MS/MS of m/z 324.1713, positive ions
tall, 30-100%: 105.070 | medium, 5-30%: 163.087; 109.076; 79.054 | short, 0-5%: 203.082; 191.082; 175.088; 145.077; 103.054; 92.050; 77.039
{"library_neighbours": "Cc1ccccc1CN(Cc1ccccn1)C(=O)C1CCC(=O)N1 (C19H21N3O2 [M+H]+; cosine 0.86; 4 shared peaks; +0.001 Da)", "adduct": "[M+H]+", "candidate_formulas": "C19H21N3O2 (+2.0 ppm), C11H22F5N3O2 (+2.5 ppm), C13H23F2N3O4 (-5.1 ppm), C17H20F3N3 (+9.6 ppm), C16H22F5N (-10.0 ppm); 28 CHNOPSFCl formulas within 10 ppm", "formula": "C19H21N3O2", "diagnostic_ions": "77.039 = phenyl", "smiles": "Cc1ccc(CN2CC(C(=O)Nc3ncccc3C)CC2=O)cc1", "instrument": "Bruker timsTOF Pro 2", "collision_energy": "40 eV", "ccs": "171.0"}
